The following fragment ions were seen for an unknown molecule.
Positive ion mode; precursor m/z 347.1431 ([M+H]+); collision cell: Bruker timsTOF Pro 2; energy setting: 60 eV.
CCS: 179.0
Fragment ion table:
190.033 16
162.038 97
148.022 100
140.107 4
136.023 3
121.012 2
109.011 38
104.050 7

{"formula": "C18H22N2O3S", "smiles": "c12ccccc1nc(CCC(=O)N1CCCCC1CCC(=O)O)s2"}
